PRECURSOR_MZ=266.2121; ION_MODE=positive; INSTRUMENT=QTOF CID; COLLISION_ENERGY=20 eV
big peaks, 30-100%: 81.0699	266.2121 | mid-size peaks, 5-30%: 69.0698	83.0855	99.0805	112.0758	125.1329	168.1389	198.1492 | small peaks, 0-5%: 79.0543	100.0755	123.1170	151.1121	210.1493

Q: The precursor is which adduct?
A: [M+H]+
Q: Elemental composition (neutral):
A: C16H27NO2
Q: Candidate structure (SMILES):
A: CC(C)=CC1C(C(=O)NC2CCC(O)CC2)C1(C)C
